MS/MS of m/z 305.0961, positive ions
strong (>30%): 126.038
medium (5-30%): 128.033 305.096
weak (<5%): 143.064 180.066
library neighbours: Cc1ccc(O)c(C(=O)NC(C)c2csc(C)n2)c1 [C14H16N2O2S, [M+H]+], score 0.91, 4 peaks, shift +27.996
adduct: [M+H]+
neutral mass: 304.0882
formula: C15H16N2O3S
fragments: 180.066 C9H10NO3+; 126.038 C6H8NS+
rdbe: 9
groups: carboxylic acid; amide; benzene ring; thiazole
smiles: CC(C)(NC(=O)Cc1ccc(C(=O)O)cc1)c1nccs1
instrument: Bruker timsTOF Pro 2
collision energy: 20 eV
ccs: 172.4
